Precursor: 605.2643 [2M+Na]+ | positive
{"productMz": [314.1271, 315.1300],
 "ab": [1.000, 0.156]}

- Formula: C18H17N3O
- Assigned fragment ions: 314.1271 C18H17N3NaO+
- Instrument: Bruker timsTOF Pro 2
- Energy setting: stepped 20/40/60 eV
- Collision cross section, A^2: 252.4
